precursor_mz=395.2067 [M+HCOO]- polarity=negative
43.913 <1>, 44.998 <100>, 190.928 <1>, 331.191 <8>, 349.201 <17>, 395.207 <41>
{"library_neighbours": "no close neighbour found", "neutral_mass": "350.2093", "candidate_formulas": "C15H31ClN4O3 (+0.1 ppm), C18H32F2O2S (-1.7 ppm), C14H23FN10 (-1.8 ppm), C20H30O5 (-2.4 ppm), C18H29F3O3 (+4.6 ppm); 12 CHNOPSFCl formulas within 5 ppm", "formula": "C20H30O5", "fragments": "349.201 C20H29O5-, 331.191 C20H27O4-", "neutral_losses": "CH2O2 (formic acid from the adduct) to 349.201", "class": "Lipids and lipid-like molecules > Prenol lipids > Diterpenoids", "smiles": "C=C1C(=O)C23C(O)CC4C(C)(C)CCC(O)C4(CO)C2CCC1C3O", "name": "kamebakaurin", "reported_from": "Isodon umbrosus, Isodon excisus, Isodon rubescens, among others", "instrument": "Orbitrap ID-X", "collision_energy": "NCE 20"}
